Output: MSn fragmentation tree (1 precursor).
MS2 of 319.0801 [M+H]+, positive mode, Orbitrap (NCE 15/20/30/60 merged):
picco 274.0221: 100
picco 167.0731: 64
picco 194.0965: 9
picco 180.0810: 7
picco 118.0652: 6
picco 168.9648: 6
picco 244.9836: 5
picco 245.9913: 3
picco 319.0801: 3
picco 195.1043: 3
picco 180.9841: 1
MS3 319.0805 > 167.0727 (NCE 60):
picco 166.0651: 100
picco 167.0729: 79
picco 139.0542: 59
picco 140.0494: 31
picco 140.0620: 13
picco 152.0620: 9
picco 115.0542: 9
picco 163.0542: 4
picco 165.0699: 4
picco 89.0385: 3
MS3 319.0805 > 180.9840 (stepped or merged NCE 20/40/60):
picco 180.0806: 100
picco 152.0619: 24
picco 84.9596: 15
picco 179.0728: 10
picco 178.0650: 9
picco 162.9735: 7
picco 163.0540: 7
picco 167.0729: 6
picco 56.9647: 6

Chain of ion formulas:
C16H20BrN2+ -(C4H11BrN)-> C12H9N+
Elemental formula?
C16H19BrN2
Chemical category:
Pheniramines
What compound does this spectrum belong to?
Brompheniramine
Structure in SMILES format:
CN(C)CCC(c1ccc(Br)cc1)c1ccccn1
